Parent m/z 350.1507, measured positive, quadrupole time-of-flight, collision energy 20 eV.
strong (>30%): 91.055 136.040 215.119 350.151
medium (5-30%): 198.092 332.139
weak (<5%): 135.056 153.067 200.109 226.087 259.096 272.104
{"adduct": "[M+H]+", "formula": "C20H19N3O3", "smiles": "Cc1ccc(C(=O)NCc2ccnc(OCc3ccccc3)c2)c(=O)[nH]1"}
